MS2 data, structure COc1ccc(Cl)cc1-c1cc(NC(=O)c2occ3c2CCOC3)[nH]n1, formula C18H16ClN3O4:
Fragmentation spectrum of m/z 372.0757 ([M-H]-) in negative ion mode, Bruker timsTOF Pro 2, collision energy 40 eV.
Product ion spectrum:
productMz: [232.999, 248.023, 263.070, 271.041, 298.039, 299.046, 314.070, 356.044]
int: [100, 85, 4, 5, 22, 34, 13, 5]
assignment: [null, "C11H7ClN3O2-", null, null, "C15H9ClN3O2-", null, "C16H13ClN3O2-", "C17H11ClN3O4-"]
